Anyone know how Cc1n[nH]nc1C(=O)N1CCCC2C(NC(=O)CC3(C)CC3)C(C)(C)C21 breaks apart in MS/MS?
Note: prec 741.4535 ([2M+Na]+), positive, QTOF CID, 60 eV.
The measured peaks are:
strong (>30%): 382.2214 [C19H29N5NaO2+]
medium (5-30%): 84.0439 [C4H6NO+] 191.1540 [C12H19N2+] 249.1935
weak (<5%): 247.1556 [C13H19N4O+]
